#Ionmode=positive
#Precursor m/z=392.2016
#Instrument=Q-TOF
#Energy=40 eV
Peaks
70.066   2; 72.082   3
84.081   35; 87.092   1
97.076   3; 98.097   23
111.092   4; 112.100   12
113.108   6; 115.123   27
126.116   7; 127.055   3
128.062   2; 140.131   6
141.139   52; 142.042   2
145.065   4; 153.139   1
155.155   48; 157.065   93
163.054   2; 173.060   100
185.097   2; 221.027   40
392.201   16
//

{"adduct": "[M+H]+", "formula": "C20H29N3O3S", "smiles": "CCN1CCN(C(C)CNS(=O)(=O)c2ccc(OC)c3ccccc23)CC1"}
